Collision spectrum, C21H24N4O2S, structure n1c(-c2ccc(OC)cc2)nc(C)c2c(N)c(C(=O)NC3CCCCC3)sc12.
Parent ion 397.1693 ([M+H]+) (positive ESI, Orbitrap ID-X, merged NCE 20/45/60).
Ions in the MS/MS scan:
HIGH (above 30% of base peak): 298.065 [C15H12N3O2S+] 397.169 [C21H25N4O2S+] 270.070 [C14H12N3OS+]
MID (5-30%): 137.017 95.990 134.060
LOW (below 5%): 165.012 255.047 93.045
